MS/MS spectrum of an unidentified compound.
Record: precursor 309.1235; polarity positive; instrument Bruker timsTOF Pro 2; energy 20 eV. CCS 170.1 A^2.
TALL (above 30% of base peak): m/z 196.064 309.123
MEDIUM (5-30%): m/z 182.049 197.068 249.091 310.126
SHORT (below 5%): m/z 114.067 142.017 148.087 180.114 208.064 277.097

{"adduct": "[M+H]+", "formula": "C13H17ClN6O", "smiles": "COCc1n[nH]c(C2CCCCN2c2ncc(Cl)cn2)n1"}
